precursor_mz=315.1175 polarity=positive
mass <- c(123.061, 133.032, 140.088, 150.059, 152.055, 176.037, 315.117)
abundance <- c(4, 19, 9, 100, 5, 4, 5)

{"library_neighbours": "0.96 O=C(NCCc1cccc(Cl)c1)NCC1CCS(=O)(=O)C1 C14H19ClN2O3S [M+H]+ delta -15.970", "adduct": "[M+H]+", "neutral_mass": "314.1100", "formula": "C14H19FN2O3S", "fragments": "176.037 C6H10NO3S+; 150.059 C5H12NO2S+; 140.088 C8H11FN+; 133.032 C5H9O2S+; 123.061 C8H8F+", "smiles": "O=C(NCCc1cccc(F)c1)NCC1CCS(=O)(=O)C1", "instrument": "Bruker timsTOF Pro 2", "collision_energy": "20 eV", "ccs": "165.6"}
